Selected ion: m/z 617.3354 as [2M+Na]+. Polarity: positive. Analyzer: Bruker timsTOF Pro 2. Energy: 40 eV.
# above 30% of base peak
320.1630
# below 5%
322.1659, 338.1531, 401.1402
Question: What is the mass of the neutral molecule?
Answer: 297.1729
Question: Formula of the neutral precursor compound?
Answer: C19H23NO2
